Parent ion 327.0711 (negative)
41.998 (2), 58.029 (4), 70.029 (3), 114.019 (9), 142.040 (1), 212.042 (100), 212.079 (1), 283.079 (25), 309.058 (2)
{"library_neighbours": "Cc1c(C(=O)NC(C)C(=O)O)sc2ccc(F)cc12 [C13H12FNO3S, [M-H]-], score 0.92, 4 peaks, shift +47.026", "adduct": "[M-H]-", "neutral_mass": "328.0783", "candidate_formulas": "C13H11F3N4O3 (+0.2 ppm), C9H16F4O8 (+0.8 ppm), C10H21ClN4O2S2 (-3.3 ppm); 44 CHNOPSFCl formulas within 5 ppm", "formula": "C13H11F3N4O3", "precursor_ion": "C13H10F3N4O3-", "fragments": "58.029 C2H4NO-", "smiles": "c1ccc2nc(C(F)(F)F)nc(NC(CC(N)=O)C(=O)O)c2c1", "instrument": "Orbitrap ID-X", "collision_energy": "NCE 30"}
